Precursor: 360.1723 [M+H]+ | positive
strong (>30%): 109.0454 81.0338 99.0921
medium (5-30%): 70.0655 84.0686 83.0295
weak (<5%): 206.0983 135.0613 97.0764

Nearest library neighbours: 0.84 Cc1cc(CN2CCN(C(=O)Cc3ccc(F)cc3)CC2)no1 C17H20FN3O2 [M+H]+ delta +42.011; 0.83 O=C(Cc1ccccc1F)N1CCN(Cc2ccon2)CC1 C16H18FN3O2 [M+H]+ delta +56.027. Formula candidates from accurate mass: C12H22FN9OS (-0.5 ppm), C19H22FN3O3 (+1.4 ppm), C15H21N9S (+2.7 ppm); 66 CHNOPSFCl formulas within 10 ppm. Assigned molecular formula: C19H22FN3O3. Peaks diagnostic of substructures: 109.0454 = fluorobenzyl. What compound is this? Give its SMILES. O=C(CN1CCN(C(=O)Cc2ccccc2F)CC1)NCc1ccco1. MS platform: Bruker timsTOF Pro 2. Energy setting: 60 eV. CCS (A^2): 190.6.
